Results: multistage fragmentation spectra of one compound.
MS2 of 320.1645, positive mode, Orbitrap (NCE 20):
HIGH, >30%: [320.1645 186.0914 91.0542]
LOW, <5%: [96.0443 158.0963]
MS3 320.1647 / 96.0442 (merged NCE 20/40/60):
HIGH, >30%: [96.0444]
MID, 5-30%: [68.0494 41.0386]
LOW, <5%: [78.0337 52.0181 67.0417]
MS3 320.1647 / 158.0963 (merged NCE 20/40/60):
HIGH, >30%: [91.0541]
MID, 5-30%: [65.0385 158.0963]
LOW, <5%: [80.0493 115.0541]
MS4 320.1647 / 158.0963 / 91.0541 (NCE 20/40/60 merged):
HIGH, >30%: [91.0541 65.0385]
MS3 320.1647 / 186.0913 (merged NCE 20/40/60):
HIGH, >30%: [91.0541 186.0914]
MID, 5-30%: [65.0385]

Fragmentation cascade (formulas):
C21H22NO2+, minus C16H16O gives C5H6NO+
C21H22NO2+, minus C10H10O2 gives C11H12N+, minus C4H5N gives C7H7+
C21H22NO2+, minus C9H10O gives C12H12NO+
adduct	[M+H]+
formula	C21H21NO2
name	8-benzyl-6-(3-methoxyphenyl)-8-azabicyclo[3.2.1]oct-3-en-2-one
smiles	COc1cccc(C2CC3C(=O)C=CC2N3Cc2ccccc2)c1
